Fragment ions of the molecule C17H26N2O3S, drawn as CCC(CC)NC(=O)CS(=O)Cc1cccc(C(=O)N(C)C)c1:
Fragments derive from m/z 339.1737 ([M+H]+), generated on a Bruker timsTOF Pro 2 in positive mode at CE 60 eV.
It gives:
INTENSE [above 30% of base peak]: 119.050 [C8H7O+]; 118.042 [C8H6O+]; 91.055 [C7H7+]; 90.047 [C7H6+]
MODERATE [5-30%]: 163.100 [C10H13NO+]; 89.040 [C7H5+]; 72.046 [C3H6NO+]
